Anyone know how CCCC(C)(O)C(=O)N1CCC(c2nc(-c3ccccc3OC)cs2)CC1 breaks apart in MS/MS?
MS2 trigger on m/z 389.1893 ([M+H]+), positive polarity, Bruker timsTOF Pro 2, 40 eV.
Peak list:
[
87.081  7 <C5H11O+>
97.065  9 <C6H9O+>
165.038  7
180.049  8 <C9H10NOS+>
192.049  17 <C10H10NOS+>
204.049  6 <C11H10NOS+>
258.096  34 <C15H16NOS+>
273.107  10 <C15H17N2OS+>
275.122  100 <C15H19N2OS+>
301.102  33 <C16H17N2O2S+>
343.185  11 <C20H27N2OS+>
371.180  6 <C21H27N2O2S+>
]
